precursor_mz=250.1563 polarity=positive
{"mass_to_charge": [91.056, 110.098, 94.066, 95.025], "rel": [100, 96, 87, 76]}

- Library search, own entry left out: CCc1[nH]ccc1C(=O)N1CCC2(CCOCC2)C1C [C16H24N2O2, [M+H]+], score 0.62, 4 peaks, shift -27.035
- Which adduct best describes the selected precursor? [M+H-H2O]+
- So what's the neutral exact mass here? 267.1583
- Based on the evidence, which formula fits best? C13H21N3O3
- Assign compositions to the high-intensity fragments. 110.098 C7H12N+; 94.066 C6H8N+; 91.056 C7H7+
- Candidate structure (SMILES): CCOC1CC(O)(CNC(=O)c2cn[nH]c2)C1(C)C
- Which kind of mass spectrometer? Bruker timsTOF Pro 2
- CE: 60 eV
- Collision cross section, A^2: 157.3
